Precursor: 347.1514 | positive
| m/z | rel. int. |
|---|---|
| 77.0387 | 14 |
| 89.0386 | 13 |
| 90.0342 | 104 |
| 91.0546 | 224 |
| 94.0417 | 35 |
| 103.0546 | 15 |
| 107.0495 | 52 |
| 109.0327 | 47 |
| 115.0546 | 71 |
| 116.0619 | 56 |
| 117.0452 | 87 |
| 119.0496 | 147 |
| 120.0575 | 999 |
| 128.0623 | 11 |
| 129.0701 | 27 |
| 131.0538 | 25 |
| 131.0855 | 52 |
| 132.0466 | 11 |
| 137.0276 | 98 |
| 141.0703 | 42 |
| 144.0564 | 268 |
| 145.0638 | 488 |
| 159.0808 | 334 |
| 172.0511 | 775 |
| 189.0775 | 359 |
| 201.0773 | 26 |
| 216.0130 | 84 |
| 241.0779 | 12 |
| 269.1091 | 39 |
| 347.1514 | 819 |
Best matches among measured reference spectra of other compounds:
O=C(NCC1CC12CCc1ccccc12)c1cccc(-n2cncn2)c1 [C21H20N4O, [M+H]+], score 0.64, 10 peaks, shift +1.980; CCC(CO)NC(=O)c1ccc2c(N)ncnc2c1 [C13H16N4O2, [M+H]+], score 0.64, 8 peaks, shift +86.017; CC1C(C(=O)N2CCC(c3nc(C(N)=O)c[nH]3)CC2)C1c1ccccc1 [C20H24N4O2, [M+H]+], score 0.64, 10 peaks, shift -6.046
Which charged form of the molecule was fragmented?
[M+H]+
Exact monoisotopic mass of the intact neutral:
346.1430
Composition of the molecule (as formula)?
C20H18N4O2
Assign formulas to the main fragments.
189.0775 C9H9N4O+, 172.0511 C9H6N3O+, 159.0808 C11H11O+, 145.0638 C10H9O+, 144.0564 C8H6N3+, 119.0496 C8H7O+, 91.0546 C7H7+, 90.0342 C6H4N+
What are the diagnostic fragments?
107.0495 = hydroxybenzyl; 91.0546 = benzyl/tropylium
Double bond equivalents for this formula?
14
Translate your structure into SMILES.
C#CCOc1ccc(CCNC(=O)c2cccc(-n3cncn3)c2)cc1
MS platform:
Bruker timsTOF Pro 2
CE:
stepped 20/40/60 eV
Collision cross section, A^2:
177.0
